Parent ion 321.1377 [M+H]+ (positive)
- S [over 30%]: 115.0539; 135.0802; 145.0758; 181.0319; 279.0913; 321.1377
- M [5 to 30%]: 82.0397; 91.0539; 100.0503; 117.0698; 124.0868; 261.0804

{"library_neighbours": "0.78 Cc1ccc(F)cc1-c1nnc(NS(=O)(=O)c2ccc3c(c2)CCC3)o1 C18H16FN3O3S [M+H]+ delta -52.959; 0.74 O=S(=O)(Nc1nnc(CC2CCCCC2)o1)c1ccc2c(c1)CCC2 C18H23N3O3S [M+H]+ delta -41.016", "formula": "C15H20N4O2S", "fragments": "279.0913 C12H15N4O2S+; 261.0804 C12H13N4OS+; 181.0319 C9H9O2S+; 124.0868 C6H10N3+; 117.0698 C9H9+; 115.0539 C9H7+; 91.0539 C7H7+; 82.0397 C3H4N3+", "neutral_losses": "C3H6 (propene) to 279.0913", "rdbe": "8", "smiles": "CC(C)n1ncnc1CNS(=O)(=O)c1ccc2c(c1)CCC2", "instrument": "Orbitrap ID-X", "collision_energy": "merged NCE 20/30/60"}
